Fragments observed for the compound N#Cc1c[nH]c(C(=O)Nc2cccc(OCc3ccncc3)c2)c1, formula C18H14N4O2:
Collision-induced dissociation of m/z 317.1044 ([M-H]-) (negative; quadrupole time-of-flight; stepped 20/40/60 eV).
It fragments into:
90.022 (3, C5H2N2-), 91.030 (7, C5H3N2-), 107.038 (8), 154.053 (2, C10H6N2-), 197.060 (2), 223.040 (3), 224.047 (100, C12H6N3O2-), 317.105 (50, C18H13N4O2-)
CCS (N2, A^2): 183.4
